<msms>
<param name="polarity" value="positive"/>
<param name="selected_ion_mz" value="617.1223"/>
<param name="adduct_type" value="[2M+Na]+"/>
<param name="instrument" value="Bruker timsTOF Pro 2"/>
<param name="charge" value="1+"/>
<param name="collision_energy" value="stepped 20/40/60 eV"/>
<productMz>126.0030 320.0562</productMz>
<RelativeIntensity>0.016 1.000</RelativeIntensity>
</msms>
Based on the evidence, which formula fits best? C13H15NO5S
